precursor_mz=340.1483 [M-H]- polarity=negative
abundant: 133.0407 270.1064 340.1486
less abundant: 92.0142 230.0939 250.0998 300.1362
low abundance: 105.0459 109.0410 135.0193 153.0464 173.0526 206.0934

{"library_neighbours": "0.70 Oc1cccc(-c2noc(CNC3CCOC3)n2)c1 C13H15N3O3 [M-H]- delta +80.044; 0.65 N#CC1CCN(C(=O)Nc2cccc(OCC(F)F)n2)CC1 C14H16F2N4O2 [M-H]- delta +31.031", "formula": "C16H21F2N3O3", "rdbe": "7", "smiles": "CCCC(=O)N1CCCC1C(=O)Nc1cccc(OCC(F)F)n1", "instrument": "Bruker timsTOF Pro 2", "collision_energy": "stepped 20/40/60 eV", "ccs": "181.0"}
